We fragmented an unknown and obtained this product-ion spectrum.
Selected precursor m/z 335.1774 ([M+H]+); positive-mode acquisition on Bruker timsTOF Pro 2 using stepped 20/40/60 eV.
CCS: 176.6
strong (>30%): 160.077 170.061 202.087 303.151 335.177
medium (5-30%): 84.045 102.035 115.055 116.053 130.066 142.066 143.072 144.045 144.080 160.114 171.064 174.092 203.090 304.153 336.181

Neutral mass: 334.1693
State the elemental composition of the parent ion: C18H24FN2O3+
What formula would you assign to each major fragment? 303.151 C17H20FN2O2+; 202.087 C12H12NO2+; 170.061 C11H8NO+; 160.077 C7H11FNO2+; 115.055 C9H7+
Formula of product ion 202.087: C12H12NO2+
Which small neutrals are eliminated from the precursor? CH4O (methanol) to 303.151
Elemental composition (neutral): C18H23FN2O3
Ring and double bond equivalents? 8
Detected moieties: amide, methoxy, benzene ring, indole
Resolved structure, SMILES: O(C)CCn1c(C(=O)N2CCCOC(CF)C2)cc2ccccc21
